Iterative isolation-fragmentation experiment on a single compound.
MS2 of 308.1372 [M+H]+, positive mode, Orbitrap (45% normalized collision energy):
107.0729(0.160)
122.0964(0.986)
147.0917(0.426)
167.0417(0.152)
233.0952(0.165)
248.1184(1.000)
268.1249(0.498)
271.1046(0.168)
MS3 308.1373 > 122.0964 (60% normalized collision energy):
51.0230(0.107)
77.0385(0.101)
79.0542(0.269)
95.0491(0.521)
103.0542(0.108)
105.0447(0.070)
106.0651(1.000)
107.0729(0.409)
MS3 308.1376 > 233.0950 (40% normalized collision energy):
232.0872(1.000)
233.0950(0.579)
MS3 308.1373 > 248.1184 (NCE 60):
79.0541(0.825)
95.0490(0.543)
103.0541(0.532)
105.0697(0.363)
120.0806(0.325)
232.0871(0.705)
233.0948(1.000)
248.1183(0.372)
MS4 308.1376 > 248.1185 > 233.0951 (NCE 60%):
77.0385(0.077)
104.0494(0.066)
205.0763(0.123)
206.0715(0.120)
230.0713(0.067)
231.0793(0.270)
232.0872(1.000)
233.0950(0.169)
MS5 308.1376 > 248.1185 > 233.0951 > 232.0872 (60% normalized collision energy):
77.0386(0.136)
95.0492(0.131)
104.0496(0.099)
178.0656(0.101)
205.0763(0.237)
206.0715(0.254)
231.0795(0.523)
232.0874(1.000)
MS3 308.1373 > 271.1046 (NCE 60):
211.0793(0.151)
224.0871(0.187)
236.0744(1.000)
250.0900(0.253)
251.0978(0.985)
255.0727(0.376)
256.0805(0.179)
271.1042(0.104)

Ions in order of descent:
C16H17F3N3+ -(C8H5F3N2)-> C8H12N+
C16H17F3N3+ -(F3H3)-> C16H14N3+ -(CH3)-> C15H11N3+ -(H)-> C15H10N3+
C16H17F3N3+ -(FH4N)-> C16H13F2N2+
Which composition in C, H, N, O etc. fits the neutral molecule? C16H16F3N3
Common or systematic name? 1A-116
Predicted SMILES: Cc1cc(C)cc(NC(N)=Nc2ccccc2C(F)(F)F)c1
